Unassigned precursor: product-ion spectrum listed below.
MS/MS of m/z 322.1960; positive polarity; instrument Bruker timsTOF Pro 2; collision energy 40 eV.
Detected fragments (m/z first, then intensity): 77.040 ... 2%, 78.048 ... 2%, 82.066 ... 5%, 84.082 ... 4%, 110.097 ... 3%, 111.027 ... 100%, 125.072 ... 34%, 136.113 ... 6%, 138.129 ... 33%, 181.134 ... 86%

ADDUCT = [M+H]+
FORMULA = C17H27N3OS
SMILES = C=C(C)CN1CCC(NC(=O)N(C)Cc2ccc(C)s2)CC1
